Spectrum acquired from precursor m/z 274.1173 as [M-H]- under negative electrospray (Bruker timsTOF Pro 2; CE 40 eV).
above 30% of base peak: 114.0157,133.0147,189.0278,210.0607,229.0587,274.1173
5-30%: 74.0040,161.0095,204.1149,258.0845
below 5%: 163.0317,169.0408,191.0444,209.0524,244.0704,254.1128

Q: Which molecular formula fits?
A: C12H16F3N3O
Q: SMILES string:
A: O=C(c1c[nH]c(C(F)(F)F)c1)N1CCC(N(C)C)C1
